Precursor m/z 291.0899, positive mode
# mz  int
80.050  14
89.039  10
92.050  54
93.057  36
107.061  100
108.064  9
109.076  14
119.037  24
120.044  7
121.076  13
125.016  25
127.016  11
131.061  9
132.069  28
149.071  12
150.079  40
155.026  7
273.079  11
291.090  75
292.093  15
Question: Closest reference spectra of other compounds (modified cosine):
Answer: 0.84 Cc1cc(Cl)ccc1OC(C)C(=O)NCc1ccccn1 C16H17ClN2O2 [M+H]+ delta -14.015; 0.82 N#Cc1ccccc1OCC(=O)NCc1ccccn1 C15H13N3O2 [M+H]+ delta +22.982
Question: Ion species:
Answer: [M+H]+
Question: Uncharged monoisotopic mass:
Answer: 290.0822
Question: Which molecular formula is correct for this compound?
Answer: C15H15ClN2O2
Question: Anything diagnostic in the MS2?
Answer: 125.016 = chlorobenzyl
Question: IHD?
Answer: 9
Question: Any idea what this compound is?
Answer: 2-(4-chloro-2-methylphenoxy)-N-[(pyridin-2-yl)methyl]acetamide
Question: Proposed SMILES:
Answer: Cc1cc(Cl)ccc1OCC(=O)NCc1ccccn1
Question: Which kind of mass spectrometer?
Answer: Bruker timsTOF Pro 2
Question: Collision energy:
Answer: stepped 20/40/60 eV
Question: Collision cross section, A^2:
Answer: 170.7
